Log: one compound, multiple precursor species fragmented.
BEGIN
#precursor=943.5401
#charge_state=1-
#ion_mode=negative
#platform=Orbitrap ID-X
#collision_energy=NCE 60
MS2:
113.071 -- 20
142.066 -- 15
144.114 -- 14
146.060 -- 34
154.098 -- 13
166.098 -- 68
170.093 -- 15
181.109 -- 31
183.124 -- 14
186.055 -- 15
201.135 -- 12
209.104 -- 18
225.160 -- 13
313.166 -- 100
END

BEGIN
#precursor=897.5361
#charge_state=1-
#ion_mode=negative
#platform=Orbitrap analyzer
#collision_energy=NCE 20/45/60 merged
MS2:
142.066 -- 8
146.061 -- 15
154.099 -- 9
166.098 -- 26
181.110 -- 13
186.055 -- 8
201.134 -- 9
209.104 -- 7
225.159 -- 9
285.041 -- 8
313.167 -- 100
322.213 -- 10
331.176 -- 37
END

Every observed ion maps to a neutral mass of 898.5419 from 943.5401 as [M+HCOO]-, 898.5434 from 897.5361 as [M-H]-.
1. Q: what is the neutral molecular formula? C48H70N10O7
2. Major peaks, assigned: from the [M-H]- precursor, 322.213 C17H28N3O3-, 313.167 C17H21N4O2-, 154.099 C7H12N3O-
3. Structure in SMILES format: CCC(C)C(NC(=O)C(N)CC(C)C)C(=O)N1CCCC1C(=O)N1CCCC1C(=O)NC(Cc1ccccc1)C(=O)NC(Cc1c[nH]c2ccccc12)C(=O)NC(CCCCN)C(N)=O
